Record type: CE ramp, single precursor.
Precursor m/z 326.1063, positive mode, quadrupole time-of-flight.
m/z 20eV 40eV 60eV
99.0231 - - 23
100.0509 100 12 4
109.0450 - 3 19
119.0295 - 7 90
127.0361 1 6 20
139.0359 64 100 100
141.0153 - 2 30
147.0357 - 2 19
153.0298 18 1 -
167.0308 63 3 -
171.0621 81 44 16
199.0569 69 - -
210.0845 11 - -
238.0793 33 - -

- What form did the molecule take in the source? [M+H]+
- Major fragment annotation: 199.0569 C10H9F2O2+; 171.0621 C9H9F2O+; 167.0308 C9H5F2O+; 139.0359 C8H5F2+; 119.0295 C8H4F+; 109.0450 C7H6F+
- Molecular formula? C13H13F2N5O3
- Predicted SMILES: CC(NC(=O)Cn1cnnn1)(C(=O)OC)c1cc(F)ccc1F
